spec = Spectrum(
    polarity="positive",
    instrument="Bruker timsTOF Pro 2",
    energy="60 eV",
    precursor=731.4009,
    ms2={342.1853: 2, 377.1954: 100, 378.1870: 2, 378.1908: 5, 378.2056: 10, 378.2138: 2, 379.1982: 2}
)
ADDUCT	[2M+Na]+
NEUTRAL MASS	354.2056
FORMULA	C20H26N4O2
